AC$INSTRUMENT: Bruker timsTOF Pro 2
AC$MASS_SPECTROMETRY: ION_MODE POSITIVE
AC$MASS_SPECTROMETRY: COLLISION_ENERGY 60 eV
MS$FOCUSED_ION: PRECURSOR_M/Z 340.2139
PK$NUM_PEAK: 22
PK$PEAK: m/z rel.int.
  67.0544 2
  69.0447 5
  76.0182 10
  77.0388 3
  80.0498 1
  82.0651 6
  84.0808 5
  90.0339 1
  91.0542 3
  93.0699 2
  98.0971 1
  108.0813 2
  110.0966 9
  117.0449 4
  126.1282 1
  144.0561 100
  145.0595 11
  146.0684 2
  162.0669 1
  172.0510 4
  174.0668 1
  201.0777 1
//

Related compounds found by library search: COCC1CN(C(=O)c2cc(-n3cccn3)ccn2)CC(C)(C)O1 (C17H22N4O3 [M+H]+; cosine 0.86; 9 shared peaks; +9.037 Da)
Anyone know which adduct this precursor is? [M+H]+
Formulas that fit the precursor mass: C16H34FNOS2 (+0.1 ppm), C19H25N5O (+2.1 ppm), C19H33NS2 (+3.5 ppm), C16H29N5OS (-7.8 ppm); 21 CHNOPSFCl formulas within 10 ppm
Composition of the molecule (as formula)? C19H25N5O
Annotated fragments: 144.0561 C8H6N3+, 110.0966 C7H12N+, 76.0182 C5H2N+
DBE: 10
Propose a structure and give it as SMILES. CC(C)N1C2CCC1CN(C(=O)c1cc(-n3cccn3)ccn1)CC2
Molecule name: 9-(propan-2-yl)-3-[4-(1H-pyrazol-1-yl)pyridine-2-carbonyl]-3,9-diazabicyclo[4.2.1]nonane
